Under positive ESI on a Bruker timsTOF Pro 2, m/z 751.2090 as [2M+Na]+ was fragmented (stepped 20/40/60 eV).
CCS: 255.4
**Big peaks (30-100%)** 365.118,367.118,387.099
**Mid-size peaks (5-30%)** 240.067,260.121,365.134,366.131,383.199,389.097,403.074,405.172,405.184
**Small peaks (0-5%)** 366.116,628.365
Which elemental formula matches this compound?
C17H18ClFN4O2
Predicted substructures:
amide; aniline nitrogen; benzene ring; piperazine; pyrazole; aryl fluoride; aryl chloride
Molecular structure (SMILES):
CC1CN(c2ccc(Cl)c(F)c2)CCN1C(=O)c1cc2n(n1)CCO2
